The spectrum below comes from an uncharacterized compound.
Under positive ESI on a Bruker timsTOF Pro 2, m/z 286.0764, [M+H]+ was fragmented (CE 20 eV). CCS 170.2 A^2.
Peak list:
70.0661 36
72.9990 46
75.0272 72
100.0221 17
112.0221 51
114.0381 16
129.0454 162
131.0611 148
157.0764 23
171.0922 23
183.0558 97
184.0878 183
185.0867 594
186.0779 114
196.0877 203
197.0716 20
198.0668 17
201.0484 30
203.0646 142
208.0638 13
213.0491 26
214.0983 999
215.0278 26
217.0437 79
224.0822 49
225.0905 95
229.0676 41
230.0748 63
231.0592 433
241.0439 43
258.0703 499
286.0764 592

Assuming [M+H]+, what neutral mass results? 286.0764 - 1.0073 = 285.0691 Da.
Mass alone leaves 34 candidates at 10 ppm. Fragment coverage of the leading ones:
C10H12FN5O2S -1.6 ppm, 79%
C13H11N5OS +2.4 ppm, 85%
C11H13FN3O3P +4.4 ppm, 70%
C7H14Cl2FN7 +6.8 ppm, 60%
Consensus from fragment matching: C13H11N5OS (+2.4 ppm error, RDBE 11).
Given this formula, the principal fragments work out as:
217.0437 C11H9N2OS+, loss of C2H3N3
183.0558 C11H7N2O+, loss of C2H5N3S
131.0611 C8H7N2+, loss of C5H5N3OS
129.0454 C8H5N2+, loss of C5H7N3OS
75.0272 C3H7S+, loss of C10H5N5O
70.0661 C4H8N+, loss of C9H4N4OS; pyrrolinium (proline/pyrrolidine immonium)
Fragments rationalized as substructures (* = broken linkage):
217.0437 *SC1CCN(c2ccc(C#N)cc2)C1=O
183.0558 *C1CCN(c2ccc(C#N)cc2)C1=O
131.0611 *CN(*)c1ccc(C#N)cc1
129.0454 *CN(*)c1ccc(C#N)cc1
It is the C13H11N5OS compound drawn as N#Cc1ccc(N2CCC(Sc3cnn[nH]3)C2=O)cc1.
